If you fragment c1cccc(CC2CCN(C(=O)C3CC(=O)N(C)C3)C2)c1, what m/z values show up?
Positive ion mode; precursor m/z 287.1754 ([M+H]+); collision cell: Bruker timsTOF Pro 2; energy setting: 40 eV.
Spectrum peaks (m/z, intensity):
91.0548 35
98.0602 10
117.0707 19
125.0844 9
131.0861 7
143.0866 7
145.1023 28
160.1129 8
162.1286 83
216.1392 100
244.1341 16
